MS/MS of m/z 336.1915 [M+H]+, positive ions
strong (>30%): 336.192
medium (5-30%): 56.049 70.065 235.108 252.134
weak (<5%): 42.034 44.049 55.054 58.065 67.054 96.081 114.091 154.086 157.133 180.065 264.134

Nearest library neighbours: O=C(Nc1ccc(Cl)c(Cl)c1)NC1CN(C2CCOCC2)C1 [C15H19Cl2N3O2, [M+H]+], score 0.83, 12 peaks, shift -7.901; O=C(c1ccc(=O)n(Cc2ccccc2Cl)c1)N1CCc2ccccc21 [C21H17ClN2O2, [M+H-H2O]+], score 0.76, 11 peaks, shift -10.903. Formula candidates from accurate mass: C17H25N3O4 (-0.8 ppm), C12H26ClN7O2 (+1.7 ppm), C17H31ClFNS (-2.2 ppm), C12H25F4N3O3 (+3.0 ppm), C18H21N7 (-4.8 ppm); 15 CHNOPSFCl formulas within 5 ppm. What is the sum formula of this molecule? C17H25N3O4. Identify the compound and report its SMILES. COc1cc(NC(=O)NC2CN(C3CCOCC3)C2)cc(OC)c1. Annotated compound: 1-(3,5-Dimethoxyphenyl)-3-[1-(oxan-4-yl)azetidin-3-yl]urea. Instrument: Orbitrap ID-X, MSn scans merged into one pseudo-MS2. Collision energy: merged NCE 15/20/40/45/60.
